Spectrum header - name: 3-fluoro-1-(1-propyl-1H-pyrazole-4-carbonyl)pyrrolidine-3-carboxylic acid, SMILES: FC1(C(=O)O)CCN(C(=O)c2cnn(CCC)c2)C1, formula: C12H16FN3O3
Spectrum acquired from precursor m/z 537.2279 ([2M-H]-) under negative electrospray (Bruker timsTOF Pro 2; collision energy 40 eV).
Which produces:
* (152.0828,20%)
* (204.1138,32%)
* (224.1206,8%)
* (248.1040,22%)
* (268.1098,100%)
Ion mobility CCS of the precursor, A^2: 218.7
